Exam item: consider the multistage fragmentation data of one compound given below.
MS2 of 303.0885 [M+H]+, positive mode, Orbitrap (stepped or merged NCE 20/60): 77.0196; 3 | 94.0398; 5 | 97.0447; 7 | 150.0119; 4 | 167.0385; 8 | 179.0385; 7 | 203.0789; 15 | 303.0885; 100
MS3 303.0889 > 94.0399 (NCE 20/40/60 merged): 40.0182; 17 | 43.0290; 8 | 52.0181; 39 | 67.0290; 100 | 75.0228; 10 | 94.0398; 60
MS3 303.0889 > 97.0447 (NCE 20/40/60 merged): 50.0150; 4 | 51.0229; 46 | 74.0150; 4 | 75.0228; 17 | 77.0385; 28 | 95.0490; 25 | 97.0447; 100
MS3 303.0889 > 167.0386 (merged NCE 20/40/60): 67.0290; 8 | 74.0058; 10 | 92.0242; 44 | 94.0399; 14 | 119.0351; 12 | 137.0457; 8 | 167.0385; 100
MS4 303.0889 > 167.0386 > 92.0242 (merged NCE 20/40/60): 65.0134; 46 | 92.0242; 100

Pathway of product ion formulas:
C12H14F3N4S+ -(C6H8F2N4S)-> C6H6F+
C12H14F3N4S+ -(C6H7F3)-> C6H7N4S+
Question: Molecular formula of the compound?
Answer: C12H13F3N4S
Question: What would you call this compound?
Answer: 2-(methylsulfanyl)-4-[4-(trifluoromethyl)piperidin-1-yl]pyrimidine-5-carbonitrile
Question: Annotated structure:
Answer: CSc1ncc(C#N)c(N2CCC(C(F)(F)F)CC2)n1
